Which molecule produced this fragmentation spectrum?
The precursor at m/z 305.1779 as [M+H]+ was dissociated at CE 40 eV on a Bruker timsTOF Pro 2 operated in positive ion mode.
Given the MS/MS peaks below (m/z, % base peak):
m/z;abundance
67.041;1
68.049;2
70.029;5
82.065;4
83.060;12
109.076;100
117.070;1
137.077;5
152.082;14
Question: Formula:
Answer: C16H21FN4O
Question: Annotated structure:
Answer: Cc1cc(F)ccc1CCNC(=O)NC(C)c1cnn(C)c1
